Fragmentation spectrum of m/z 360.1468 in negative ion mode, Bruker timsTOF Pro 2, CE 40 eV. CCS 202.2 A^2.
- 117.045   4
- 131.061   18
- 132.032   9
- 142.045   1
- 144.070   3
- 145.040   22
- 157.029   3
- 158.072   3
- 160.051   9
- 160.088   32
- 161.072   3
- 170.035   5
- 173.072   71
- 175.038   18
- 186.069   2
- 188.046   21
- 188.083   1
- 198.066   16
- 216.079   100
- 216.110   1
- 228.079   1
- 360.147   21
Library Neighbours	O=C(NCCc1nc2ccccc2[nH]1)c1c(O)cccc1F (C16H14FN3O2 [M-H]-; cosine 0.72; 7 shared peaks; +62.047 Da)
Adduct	[M-H]-
Candidate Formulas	C20H19N5O2 (+0.6 ppm), C12H29ClN3O5P (+2.1 ppm), C17H23N5O2S (-8.8 ppm), C11H22F3N5O5 (-8.9 ppm); 64 CHNOPSFCl formulas within 10 ppm
Formula	C20H19N5O2
Fragments	216.079 C11H10N3O2-; 173.072 C10H9N2O-; 160.088 C9H10N3-
Smiles	Cc1ccc2[nH]c(CNC(=O)c3ccc4c(c3)[nH]c(=O)n4C3CC3)nc2c1
Name	1-cyclopropyl-N-[(5-methyl-1H-1,3-benzodiazol-2-yl)methyl]-2-oxo-2,3-dihydro-1H-1,3-benzodiazole-5-carboxamide
